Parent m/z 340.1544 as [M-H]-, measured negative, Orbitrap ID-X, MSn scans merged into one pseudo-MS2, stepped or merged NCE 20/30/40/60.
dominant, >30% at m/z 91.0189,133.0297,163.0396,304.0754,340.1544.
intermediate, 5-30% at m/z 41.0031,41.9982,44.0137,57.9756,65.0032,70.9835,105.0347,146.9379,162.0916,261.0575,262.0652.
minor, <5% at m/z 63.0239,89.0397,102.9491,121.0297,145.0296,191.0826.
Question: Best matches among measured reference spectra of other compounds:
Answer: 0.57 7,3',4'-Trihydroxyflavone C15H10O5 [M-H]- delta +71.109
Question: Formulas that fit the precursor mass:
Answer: C14H24N5O3P (0.0 ppm), C15H32ClNOS2 (+0.9 ppm), C21H24FNS (+1.0 ppm), C20H23NO4 (-3.0 ppm); 20 CHNOPSFCl formulas within 5 ppm
Question: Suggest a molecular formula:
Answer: C20H23NO4
Question: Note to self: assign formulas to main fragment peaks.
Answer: 163.0396 C9H7O3-, 133.0297 C8H5O2-, 105.0347 C7H5O-, 91.0189 C6H3O-, 65.0032 C4HO-, 44.0137 CH2NO-, 41.9982 CNO-, 41.0031 C2HO-
Question: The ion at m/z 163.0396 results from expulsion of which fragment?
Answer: C11H15NO
Question: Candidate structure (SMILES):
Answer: CCC(C(=O)NCCC(O)c1ccc2c(c1)OCO2)c1ccccc1
